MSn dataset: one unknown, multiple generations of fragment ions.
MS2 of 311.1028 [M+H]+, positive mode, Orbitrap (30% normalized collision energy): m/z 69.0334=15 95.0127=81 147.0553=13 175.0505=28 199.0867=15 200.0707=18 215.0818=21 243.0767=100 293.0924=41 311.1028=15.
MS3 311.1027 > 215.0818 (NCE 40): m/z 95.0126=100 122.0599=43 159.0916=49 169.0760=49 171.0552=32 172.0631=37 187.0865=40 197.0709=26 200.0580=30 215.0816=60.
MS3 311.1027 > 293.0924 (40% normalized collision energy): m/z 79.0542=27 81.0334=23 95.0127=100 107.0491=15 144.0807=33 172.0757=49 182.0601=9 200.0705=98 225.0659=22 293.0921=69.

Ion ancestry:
C17H15N2O4+ -(C5H4O2)-> C12H11N2O2+
C17H15N2O4+ -(H2O)-> C17H13N2O3+
Question: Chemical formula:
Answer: C17H14N2O4
Question: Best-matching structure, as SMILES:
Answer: Cc1ccc(NC(=O)c2ccco2)cc1NC(=O)c1ccco1
Question: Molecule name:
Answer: N-[5-(2-furoylamino)-2-methylphenyl]-2-furamide
